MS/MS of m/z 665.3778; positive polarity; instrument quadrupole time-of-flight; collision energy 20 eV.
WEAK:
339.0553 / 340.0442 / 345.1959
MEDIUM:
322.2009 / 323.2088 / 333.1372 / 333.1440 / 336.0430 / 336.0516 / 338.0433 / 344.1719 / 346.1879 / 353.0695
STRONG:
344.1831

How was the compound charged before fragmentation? [2M+Na]+
Assigned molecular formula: C18H27NO4
